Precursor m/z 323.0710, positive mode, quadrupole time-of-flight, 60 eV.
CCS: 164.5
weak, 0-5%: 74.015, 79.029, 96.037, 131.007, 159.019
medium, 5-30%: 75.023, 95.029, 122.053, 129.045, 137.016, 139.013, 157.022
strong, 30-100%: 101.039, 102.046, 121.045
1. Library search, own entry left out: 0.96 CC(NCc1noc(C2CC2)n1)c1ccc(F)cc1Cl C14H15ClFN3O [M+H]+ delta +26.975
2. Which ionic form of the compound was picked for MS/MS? [M+H]+
3. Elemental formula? C14H12ClFN4O2
4. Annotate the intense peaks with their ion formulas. 157.022 C8H7ClF+; 137.016 C8H6Cl+; 122.053 C8H7F+; 121.045 C8H6F+; 101.039 C8H5+; 95.029 C6H4F+; 79.029 C4H3N2+; 75.023 C6H3+
5. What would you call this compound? N2-[2-(2-chloro-4-fluorophenyl)ethyl]pyrazine-2,3-dicarboxamide
6. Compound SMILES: n1ccnc(C(N)=O)c1C(=O)NCCc1ccc(F)cc1Cl
